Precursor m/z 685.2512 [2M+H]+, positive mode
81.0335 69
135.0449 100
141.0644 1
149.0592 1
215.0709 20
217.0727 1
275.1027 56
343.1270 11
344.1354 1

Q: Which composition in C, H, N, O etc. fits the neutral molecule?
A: C18H18N2O5
Q: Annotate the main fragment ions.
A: 275.1027 C14H15N2O4+; 135.0449 C8H7O2+; 81.0335 C5H5O+
Q: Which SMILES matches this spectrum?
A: O=C(NCc1ccc2c(c1)OCO2)C1CC(=O)N(Cc2ccco2)C1
Q: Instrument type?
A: Bruker timsTOF Pro 2
Q: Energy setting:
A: 40 eV
Q: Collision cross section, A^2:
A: 249.1
